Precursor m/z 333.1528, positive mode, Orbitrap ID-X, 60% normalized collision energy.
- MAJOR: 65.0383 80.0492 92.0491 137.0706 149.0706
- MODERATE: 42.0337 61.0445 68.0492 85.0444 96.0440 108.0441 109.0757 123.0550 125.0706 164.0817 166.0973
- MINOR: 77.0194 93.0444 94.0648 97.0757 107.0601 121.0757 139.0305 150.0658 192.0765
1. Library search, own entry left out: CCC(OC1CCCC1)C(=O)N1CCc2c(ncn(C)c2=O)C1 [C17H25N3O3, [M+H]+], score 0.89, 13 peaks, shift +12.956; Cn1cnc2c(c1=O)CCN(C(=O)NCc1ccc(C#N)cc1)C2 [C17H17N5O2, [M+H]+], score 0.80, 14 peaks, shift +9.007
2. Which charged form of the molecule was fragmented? [M+H]+
3. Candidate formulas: C14H19F3N4O2 (-1.5 ppm), C19H24O3S (+2.7 ppm), C15H24O8 (-4.8 ppm); 24 CHNOPSFCl formulas within 5 ppm
4. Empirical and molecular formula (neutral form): C14H19F3N4O2
5. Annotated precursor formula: C14H20F3N4O2+
6. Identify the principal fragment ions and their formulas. 149.0706 C8H9N2O+, 137.0706 C7H9N2O+, 108.0441 C6H6NO+, 96.0440 C5H6NO+, 80.0492 C5H6N+
7. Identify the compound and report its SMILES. CC(C)C(NC(=O)N1CCc2c(ncn(C)c2=O)C1)C(F)(F)F
